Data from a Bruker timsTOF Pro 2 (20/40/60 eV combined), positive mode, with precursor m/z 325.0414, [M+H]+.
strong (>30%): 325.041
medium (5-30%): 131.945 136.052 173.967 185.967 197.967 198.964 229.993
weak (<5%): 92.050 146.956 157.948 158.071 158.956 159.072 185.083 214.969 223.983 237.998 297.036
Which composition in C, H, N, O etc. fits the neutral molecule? C11H13BrN6O. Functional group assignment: methoxy, aniline nitrogen, pyrrolidine, pyrimidine, aryl bromide. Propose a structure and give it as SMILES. COC1CN(c2ncncc2Br)CC1c1c[nH]nn1.
